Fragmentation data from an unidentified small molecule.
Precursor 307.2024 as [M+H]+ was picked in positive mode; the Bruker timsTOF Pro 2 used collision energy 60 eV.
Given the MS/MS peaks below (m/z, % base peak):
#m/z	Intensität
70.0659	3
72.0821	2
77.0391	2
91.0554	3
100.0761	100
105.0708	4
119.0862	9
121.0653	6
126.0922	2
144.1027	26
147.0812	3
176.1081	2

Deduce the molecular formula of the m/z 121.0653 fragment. C8H9O+
What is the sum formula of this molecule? C17H26N2O3
Please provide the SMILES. Cc1ccc2c(c1)CN(CC(O)CN1CCOCC1)CCO2
